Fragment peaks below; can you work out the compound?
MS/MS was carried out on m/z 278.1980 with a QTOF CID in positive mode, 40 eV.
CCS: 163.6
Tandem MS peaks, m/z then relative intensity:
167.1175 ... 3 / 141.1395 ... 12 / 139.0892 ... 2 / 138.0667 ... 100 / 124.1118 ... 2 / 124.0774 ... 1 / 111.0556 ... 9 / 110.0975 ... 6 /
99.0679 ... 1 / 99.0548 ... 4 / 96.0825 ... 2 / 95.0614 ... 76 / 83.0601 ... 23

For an [M+H]+ ion, the uncharged species has mass 278.1980 - 1.0073 = 277.1907 Da.
The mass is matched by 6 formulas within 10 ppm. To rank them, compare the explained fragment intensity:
C14H23N5O +1.7 ppm, 99%
C11H24FN5O2 -2.5 ppm, 22%
C12H28N3O2P -4.3 ppm, 21%
C13H28ClN3O -4.9 ppm, 6%
C14H31NS2 +3.4 ppm, 0%
Fragment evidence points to C14H23N5O; deviation +1.7 ppm, 6 rings plus double bonds.
Peak-by-peak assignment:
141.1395 C8H17N2+, loss of C6H7N3O
138.0667 C6H8N3O+, loss of C8H16N2
111.0556 C5H7N2O+, loss of C9H17N3
110.0975 C7H12N+, loss of C7H12N4O
99.0548 C4H7N2O+, loss of C10H17N3
95.0614 C5H7N2+, loss of C9H17N3O
83.0601 C4H7N2+, loss of C10H17N3O
Proposed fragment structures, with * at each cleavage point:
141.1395 *N1CCCC2CN(C)CC21
138.0667 *C(=O)NCc1cncn1C
110.0975 *CCC1CN(C)CC1*
95.0614 *Cc1cncn1C
Answer: C14H23N5O, CN1CC2CCCN(C(=O)NCc3cncn3C)C2C1
